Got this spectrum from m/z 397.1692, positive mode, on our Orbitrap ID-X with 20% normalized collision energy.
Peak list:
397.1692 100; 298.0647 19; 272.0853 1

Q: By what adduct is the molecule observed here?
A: [M+H]+
Q: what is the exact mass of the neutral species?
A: 396.1620
Q: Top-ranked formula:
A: C21H24N4O2S
Q: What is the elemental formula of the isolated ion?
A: C21H25N4O2S+
Q: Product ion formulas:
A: 298.0647 C15H12N3O2S+
Q: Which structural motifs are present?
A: amide; methoxy; benzene ring; thiophene; pyrimidine
Q: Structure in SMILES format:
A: COc1ccc(-c2nc(C)c3c(N)c(C(=O)NC4CCCCC4)sc3n2)cc1
